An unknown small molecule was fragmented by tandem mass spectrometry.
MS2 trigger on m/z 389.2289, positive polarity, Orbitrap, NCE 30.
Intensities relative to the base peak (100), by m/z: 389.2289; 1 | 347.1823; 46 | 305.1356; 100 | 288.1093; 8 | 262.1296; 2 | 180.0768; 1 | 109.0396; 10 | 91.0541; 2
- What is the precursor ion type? [M+H]+
- Monoisotopic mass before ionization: 388.2223
- Elemental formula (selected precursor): C19H29N6O3+
- What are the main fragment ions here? 347.1823 C16H23N6O3+; 305.1356 C13H17N6O3+; 288.1093 C13H14N5O3+; 109.0396 C5H5N2O+
- Deduce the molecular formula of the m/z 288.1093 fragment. C13H14N5O3+
- Which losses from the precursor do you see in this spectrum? C3H6 (propene) to 347.1823
- Neutral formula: C19H28N6O3
- Equivalents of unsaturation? 9
- Identify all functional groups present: amide, piperazine, pyrazole, pyrimidine
- Write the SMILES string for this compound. CC(C)n1c(N2CCN(C(=O)c3ccnn3C)CC2)cc(=O)n(C(C)C)c1=O
